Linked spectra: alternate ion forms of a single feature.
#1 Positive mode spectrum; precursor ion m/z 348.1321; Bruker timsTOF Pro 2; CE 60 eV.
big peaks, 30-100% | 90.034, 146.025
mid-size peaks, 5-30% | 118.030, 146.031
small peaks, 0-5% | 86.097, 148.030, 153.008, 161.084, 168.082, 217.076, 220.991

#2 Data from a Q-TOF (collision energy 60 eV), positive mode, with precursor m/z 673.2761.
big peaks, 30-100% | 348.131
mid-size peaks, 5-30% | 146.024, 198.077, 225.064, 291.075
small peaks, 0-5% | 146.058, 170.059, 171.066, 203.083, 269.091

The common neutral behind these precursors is 325.1429 from 348.1321 as [M+Na]+; 325.1434 from 673.2761 as [2M+Na]+.
Formula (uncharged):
C18H19N3O3
Fragment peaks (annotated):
from the [M+Na]+ precursor, 161.084 C10H11NO+, 146.025 C8H4NO2+, 118.030 C7H4NO+, 90.034 C6H4N+
Structure, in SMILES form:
O=C(NC1CC1)c1ccccc1NC(=O)c1noc2c1CCCC2
